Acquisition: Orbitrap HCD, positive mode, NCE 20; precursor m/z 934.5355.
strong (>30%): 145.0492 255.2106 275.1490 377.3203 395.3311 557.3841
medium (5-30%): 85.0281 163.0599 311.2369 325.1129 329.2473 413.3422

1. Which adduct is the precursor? [M+NH4]+
2. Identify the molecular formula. C46H76O18
3. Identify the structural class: Steroids and steroid derivatives / Steroidal glycosides
4. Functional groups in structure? alcohol, glycoside, steroid-type tetracycle
5. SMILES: CC(C)=C(C)CC(OC1OC(CO)C(O)C(O)C1O)C(C)C1CCC2C3CC=C4CC(OC5OC(COC6OC(CO)C(O)C(O)C6O)C(O)C(O)C5O)CC(O)C4(C)C3CCC12C
6. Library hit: challenge-130
